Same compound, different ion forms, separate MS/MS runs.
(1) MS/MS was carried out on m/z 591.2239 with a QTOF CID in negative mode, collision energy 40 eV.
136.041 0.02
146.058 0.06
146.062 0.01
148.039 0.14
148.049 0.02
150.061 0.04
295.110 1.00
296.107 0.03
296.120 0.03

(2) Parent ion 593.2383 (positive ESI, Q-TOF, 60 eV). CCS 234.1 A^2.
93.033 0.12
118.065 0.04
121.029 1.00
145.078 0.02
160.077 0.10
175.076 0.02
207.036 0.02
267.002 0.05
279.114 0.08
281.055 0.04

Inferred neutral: 296.1156 from 591.2239 as [2M-H]-, 296.1155 from 593.2383 as [2M+H]+
Q: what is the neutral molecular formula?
C17H16N2O3
What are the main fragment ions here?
from the [2M-H]- precursor, 295.110 C17H15N2O3-; 148.039 C8H6NO2-
Report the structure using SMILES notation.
c12ccccc1C(CNC(=O)c1cccc(O)c1)CC(=O)N2
Compound:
3-hydroxy-N-[(2-oxo-1,2,3,4-tetrahydroquinolin-4-yl)methyl]benzamide
